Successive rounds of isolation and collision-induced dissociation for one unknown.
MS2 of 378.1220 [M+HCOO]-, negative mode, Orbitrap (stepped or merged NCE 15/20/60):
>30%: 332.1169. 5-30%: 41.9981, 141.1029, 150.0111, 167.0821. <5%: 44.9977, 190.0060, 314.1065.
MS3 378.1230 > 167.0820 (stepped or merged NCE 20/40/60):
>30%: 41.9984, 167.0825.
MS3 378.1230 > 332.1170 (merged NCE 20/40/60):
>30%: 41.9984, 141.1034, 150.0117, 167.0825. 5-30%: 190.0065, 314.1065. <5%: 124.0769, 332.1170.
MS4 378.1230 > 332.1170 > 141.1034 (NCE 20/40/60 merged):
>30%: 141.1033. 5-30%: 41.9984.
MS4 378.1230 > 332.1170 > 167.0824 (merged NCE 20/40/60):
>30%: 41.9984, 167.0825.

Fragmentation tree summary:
C18H21ClN3O4- -(C10H10ClNO2)-> C8H11N2O2-
C18H21ClN3O4- -(CH2O2)-> C17H19ClN3O2- -(C10H6ClNO)-> C7H13N2O-
C18H21ClN3O4- -(CH2O2)-> C17H19ClN3O2- -(C9H8ClN)-> C8H11N2O2-
formula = C17H20ClN3O2
smiles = NC(=O)C1(NC(=O)Cn2ccc3ccc(Cl)cc32)CCCCC1
